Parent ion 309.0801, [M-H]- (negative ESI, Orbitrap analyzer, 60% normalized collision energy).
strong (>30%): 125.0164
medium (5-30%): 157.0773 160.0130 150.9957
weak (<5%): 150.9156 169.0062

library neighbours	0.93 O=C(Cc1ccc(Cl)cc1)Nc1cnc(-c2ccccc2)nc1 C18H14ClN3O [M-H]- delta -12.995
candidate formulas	C18H15ClN2O (+0.3 ppm), C13H20F2O2S2 (+0.3 ppm), C12H20Cl2F4 (-1.4 ppm), C16H11FN4O2 (+2.5 ppm), C12H16F2O7 (+3.1 ppm); 30 CHNOPSFCl formulas within 5 ppm
formula	C18H15ClN2O
fragments	157.0773 C10H9N2-; 150.9957 C8H4ClO-; 125.0164 C7H6Cl-
smiles	Cc1ccc2c(NC(=O)Cc3ccc(Cl)cc3)cccc2n1
